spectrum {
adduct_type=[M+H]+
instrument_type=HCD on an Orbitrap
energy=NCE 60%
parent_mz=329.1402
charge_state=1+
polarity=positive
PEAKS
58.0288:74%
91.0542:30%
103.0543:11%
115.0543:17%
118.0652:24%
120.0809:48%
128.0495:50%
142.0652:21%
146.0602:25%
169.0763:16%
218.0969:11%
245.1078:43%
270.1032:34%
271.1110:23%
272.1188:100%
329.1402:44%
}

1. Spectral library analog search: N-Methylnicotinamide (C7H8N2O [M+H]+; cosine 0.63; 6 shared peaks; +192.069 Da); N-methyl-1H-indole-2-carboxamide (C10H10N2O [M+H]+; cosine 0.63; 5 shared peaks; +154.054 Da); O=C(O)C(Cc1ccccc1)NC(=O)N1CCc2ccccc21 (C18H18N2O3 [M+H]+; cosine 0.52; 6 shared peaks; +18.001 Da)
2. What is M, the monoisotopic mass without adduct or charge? 328.1324
3. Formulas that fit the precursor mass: C20H16N4O (+1.6 ppm), C13H26Cl2N2O3 (+2.7 ppm), C14H26F2O2S2 (-4.0 ppm), C19H21ClN2O (-4.0 ppm); 29 CHNOPSFCl formulas within 5 ppm
4. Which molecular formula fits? C20H16N4O
5. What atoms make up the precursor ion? C20H17N4O+
6. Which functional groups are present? amide; benzene ring; imidazole
7. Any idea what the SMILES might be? CNC(=O)c1ccc(-c2cnc3cnc(-c4ccccc4)cn23)cc1
8. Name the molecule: AZ32
